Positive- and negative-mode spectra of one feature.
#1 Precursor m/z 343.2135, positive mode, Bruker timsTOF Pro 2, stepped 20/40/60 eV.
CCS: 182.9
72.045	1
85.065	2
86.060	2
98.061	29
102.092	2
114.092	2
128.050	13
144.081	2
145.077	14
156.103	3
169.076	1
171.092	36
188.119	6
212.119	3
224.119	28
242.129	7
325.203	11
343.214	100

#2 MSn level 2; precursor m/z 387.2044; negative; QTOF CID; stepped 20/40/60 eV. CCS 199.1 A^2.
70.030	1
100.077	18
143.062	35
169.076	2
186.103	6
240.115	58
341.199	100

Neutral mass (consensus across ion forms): 342.2062 from 343.2135 as [M+H]+; 342.2062 from 387.2044 as [M+HCOO]-
Formula	C19H26N4O2
Fragments	from the [M+HCOO]- precursor, 341.199 C19H25N4O2-, 240.115 C14H14N3O-, 186.103 C11H12N3-, 143.062 C9H7N2-, 100.077 C5H10NO-
Smiles	CC(C)(C)C(=O)NCCC(=O)NCCNc1ccc2ccccc2n1
